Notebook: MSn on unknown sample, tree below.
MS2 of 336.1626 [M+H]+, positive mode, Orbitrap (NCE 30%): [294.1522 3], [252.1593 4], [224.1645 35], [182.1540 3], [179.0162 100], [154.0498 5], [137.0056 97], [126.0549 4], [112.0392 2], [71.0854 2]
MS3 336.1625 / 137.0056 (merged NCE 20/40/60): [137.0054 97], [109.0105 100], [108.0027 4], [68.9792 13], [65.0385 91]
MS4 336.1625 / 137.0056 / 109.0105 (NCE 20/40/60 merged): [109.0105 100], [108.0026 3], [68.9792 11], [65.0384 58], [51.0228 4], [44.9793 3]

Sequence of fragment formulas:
C18H26NO3S+, minus C11H21NO2 gives C7H5OS+, minus CO gives C6H5S+
formula	C18H25NO3S
smiles	CCCCC(CC)CN1C(=O)C(O)=C(C(C)=O)C1c1cccs1
